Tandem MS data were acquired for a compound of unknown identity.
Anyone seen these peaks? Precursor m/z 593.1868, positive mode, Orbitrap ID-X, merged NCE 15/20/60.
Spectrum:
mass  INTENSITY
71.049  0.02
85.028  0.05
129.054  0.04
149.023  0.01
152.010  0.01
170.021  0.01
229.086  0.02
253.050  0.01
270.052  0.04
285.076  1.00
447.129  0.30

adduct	[M+H]+
neutral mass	592.1792
precursor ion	C28H33O14+
fragments	447.129 C22H23O10+; 285.076 C16H13O5+; 85.028 C4H5O2+
neutral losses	C6H10O4 (an anhydro-deoxyhexose) to 447.129
formula	C28H32O14
rdbe	13
class	Phenylpropanoids and polyketides > Isoflavonoids > Isoflavonoid O-glycosides
groups	phenol, alcohol, methoxy, glycoside, benzene ring
smiles	COc1ccc(-c2coc3cc(OC4OC(COC5OC(C)C(O)C(O)C5O)C(O)C(O)C4O)cc(O)c3c2=O)cc1
